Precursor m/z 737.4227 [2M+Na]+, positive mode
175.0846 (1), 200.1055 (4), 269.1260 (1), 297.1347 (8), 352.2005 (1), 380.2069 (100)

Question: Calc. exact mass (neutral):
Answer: 357.2165
Question: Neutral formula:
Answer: C19H27N5O2
Question: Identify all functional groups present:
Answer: amide, methoxy, secondary amine, benzene ring, piperidine
Question: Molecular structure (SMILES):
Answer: COc1ccccc1CC(C)N(C)C(=O)c1cn(C2CCNCC2)nn1
Question: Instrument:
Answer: Bruker timsTOF Pro 2
Question: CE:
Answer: 60 eV
Question: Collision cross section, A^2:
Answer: 281.0
